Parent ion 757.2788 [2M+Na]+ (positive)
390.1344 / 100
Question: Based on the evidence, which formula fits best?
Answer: C19H18FN5O2
Question: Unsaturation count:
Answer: 13
Question: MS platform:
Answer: Bruker timsTOF Pro 2
Question: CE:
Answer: 20/40/60 eV combined
Question: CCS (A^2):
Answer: 264.5
